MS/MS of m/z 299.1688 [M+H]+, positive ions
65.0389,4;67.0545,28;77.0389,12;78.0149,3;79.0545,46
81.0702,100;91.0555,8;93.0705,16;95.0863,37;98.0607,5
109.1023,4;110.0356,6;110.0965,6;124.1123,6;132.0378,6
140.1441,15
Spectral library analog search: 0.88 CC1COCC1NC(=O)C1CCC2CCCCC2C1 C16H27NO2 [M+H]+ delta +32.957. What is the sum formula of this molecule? C14H20F2N4O. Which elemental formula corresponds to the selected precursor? C14H21F2N4O+. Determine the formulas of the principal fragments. 140.1441 C9H18N+, 95.0863 C7H11+, 81.0702 C6H9+, 79.0545 C6H7+, 67.0545 C5H7+. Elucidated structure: O=C(Nc1cnn(C(F)F)c1)N1CCC2(CCCC2)CC1. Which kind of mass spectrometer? Bruker timsTOF Pro 2. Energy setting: 60 eV. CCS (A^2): 173.1.
